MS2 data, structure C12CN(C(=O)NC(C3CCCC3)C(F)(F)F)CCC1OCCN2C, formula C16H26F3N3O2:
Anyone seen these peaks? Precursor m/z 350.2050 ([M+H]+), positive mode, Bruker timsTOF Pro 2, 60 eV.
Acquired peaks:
**s [> 30 %]** 82.066	84.082	88.076	126.092	128.108	138.092
**m [5–30 %]** 80.050	96.082	109.045	111.061	112.076	114.092	120.082	140.108	157.135
